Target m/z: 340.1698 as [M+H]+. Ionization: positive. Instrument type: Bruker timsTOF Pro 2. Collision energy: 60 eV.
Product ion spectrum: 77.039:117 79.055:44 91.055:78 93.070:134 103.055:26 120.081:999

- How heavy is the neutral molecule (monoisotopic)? 339.1617
- Give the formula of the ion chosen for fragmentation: C16H26N3O3S+
- The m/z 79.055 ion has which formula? C6H7+
- Which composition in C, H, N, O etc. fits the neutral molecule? C16H25N3O3S
- Compute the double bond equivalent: 6
- What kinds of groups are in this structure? urea, pyridine
- Structure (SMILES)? Cc1ccc(CNC(=O)N2CCC(C)(C)S(=O)(=O)CC2)nc1C
